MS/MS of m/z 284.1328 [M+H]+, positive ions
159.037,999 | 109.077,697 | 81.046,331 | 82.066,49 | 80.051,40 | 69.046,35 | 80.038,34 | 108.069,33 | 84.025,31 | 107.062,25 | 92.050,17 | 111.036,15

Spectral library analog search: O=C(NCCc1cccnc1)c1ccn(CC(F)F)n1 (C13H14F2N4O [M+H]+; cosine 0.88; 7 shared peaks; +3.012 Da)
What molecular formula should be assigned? C12H15F2N5O
Give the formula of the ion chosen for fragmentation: C12H16F2N5O+
Determine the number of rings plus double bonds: 7
Can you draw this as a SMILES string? CCC(NC(=O)c1cc(C(F)F)n(C)n1)c1ncc[nH]1
Instrument: Bruker timsTOF Pro 2
CE: 60 eV
Collision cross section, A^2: 165.8
